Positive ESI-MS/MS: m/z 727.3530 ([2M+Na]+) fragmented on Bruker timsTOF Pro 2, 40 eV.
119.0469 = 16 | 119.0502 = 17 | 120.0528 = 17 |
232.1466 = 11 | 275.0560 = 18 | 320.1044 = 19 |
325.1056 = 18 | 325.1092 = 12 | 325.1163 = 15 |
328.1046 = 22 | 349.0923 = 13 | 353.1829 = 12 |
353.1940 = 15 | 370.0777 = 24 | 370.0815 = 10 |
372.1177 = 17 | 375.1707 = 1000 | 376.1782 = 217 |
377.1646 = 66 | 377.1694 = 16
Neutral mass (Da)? 352.1821
Which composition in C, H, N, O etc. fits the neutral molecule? C18H28N2O3S
Structure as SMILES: Cc1ccccc1C(=O)NC1CCN(S(=O)(=O)CC(C)(C)C)CC1
